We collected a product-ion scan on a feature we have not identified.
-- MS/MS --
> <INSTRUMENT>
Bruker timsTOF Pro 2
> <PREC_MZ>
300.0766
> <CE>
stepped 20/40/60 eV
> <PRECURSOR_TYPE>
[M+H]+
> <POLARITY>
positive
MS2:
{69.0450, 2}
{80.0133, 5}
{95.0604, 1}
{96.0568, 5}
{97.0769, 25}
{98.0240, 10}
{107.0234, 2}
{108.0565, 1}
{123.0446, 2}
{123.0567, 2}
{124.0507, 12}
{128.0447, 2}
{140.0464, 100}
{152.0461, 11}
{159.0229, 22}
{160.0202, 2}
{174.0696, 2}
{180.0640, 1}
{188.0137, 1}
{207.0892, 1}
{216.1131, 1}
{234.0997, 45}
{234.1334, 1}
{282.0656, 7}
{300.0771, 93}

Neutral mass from [M+H]+: 300.0766 - 1.0073 = 299.0693 Da.
Formula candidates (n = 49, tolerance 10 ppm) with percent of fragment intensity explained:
C10H19ClNO5P +1.3 ppm, 85%
C10H13N5O4S +1.7 ppm, 99%
C8H18N3O5PS -3.9 ppm, 95%
C8H10FN9OS -6.6 ppm, 97%
C12H14ClN3O4 +6.8 ppm, 98%
Result: C10H13N5O4S explains the most MS/MS signal at +1.7 ppm, RDBE 7.
Peak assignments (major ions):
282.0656 C10H12N5O3S+, loss of water (H2O)
159.0229 C5H7N2O2S+, loss of C5H7N3O2
140.0464 C5H6N3O2+, loss of C5H8N2O2S
124.0507 C5H6N3O+, loss of C5H8N2O3S
97.0769 C5H9N2+, loss of C5H5N3O4S
Annotation: CCn1cc(S(=O)(=O)Nc2cc(C(=O)O)n(C)n2)cn1, C10H13N5O4S
